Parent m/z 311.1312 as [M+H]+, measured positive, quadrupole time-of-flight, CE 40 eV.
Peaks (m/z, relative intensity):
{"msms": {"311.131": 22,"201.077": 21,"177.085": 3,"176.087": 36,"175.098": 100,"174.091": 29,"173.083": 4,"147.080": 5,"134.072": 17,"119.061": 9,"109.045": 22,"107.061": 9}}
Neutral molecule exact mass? 310.1230
Assign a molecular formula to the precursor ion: C17H16FN4O+
Assign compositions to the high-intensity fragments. 201.077 C10H9N4O+; 175.098 C9H11N4+; 109.045 C7H6F+
m/z 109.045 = C7H6F+
Name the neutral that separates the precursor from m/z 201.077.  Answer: C7H7F
Characteristic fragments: 109.045 = fluorobenzyl
Composition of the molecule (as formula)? C17H15FN4O
What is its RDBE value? 12
Substructures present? amide; benzene ring; aryl fluoride
Propose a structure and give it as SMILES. Cc1n[nH]c(-c2ccc(NC(=O)Cc3cccc(F)c3)cc2)n1
